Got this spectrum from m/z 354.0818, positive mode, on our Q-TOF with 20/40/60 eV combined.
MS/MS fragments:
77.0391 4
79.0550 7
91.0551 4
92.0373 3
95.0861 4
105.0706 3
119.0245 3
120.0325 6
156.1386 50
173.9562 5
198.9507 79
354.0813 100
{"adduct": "[M+H]+", "neutral_mass": "353.0739", "precursor_ion": "C15H21BrN3O2+", "fragments": "198.9507 C6H4BrN2O+, 156.1386 C9H18NO+, 79.0550 C6H7+", "formula": "C15H20BrN3O2", "rdbe": "7", "groups": "methoxy, urea, pyridine, aryl bromide", "smiles": "COCC1(C2CCC2)CN(C(=O)Nc2ccncc2Br)C1"}
